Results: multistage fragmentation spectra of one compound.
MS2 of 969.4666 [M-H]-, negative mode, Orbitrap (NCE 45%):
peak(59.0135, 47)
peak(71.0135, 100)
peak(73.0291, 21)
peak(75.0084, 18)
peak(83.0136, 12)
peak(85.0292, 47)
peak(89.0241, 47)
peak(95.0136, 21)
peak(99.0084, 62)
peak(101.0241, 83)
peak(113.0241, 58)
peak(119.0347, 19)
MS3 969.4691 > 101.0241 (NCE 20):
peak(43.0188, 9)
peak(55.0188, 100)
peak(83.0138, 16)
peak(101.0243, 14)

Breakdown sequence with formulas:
C48H73O20- -(C44H68O17)-> C4H5O3-
What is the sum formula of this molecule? C48H74O20
SMILES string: C12CC=C3C4CC(C)(C)C(OC5OC(CO)C(O)C(O)C5O)CC4(C(=O)O)C=CC3(C)C1(C)CCC1C(C)(C)C(OC3OC(C(=O)O)C(O)C(O)C3OC3OC(CO)C(O)C(O)C3O)CCC12C
